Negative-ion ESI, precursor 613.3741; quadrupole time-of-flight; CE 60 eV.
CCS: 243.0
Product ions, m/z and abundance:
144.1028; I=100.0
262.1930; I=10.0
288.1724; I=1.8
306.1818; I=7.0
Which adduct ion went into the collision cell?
[2M-H]-
Neutral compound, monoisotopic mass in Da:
307.1896
Top-ranked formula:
C16H25N3O3
Identify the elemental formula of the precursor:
C32H49N6O6-
Which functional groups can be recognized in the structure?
carboxylic acid; amide; pyrazole
Identify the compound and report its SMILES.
CC(C)(C)CN(CC(=O)O)C(=O)Cc1cnn2c1CCCC2
